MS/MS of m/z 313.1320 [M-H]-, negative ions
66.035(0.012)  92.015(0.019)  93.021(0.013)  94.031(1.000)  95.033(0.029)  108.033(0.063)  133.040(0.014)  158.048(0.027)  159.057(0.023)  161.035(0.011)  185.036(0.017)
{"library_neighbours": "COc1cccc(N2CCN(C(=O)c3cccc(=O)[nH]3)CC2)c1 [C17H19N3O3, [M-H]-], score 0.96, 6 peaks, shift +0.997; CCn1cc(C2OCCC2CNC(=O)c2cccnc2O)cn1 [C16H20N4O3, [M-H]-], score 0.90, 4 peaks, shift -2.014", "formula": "C16H18N4O3", "precursor_ion": "C16H17N4O3-", "rdbe": "10", "smiles": "COc1cncc(N2CCN(C(=O)c3cccc(=O)[nH]3)CC2)c1", "name": "6-[4-(5-methoxypyridin-3-yl)piperazine-1-carbonyl]-1,2-dihydropyridin-2-one", "instrument": "Bruker timsTOF Pro 2", "collision_energy": "60 eV", "ccs": "173.2"}
